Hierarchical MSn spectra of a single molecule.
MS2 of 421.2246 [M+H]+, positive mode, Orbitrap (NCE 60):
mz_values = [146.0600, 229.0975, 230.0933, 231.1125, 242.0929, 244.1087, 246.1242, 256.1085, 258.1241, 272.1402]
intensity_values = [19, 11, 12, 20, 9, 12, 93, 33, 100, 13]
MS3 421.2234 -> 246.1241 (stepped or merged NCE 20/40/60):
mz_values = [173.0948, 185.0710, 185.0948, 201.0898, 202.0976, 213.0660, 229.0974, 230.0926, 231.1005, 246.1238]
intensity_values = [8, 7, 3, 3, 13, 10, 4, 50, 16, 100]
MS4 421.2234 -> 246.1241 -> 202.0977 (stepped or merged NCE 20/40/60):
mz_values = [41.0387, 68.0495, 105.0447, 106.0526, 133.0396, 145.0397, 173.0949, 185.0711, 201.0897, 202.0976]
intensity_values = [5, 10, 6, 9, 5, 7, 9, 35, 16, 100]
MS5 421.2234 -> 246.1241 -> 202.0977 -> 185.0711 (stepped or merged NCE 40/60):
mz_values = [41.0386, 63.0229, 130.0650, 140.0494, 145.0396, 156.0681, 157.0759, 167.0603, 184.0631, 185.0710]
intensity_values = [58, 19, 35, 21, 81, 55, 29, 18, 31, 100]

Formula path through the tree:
C24H29N4O3+ -(C11H13NO)-> C13H16N3O2+ -(C2H4O)-> C11H12N3O+ -(H3N)-> C11H9N2O+
Candidate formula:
C24H28N4O3
Write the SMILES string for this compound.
COc1cc2nc(C3CC3)nc(N3CCN(c4ccccc4OC)CC3)c2cc1OC
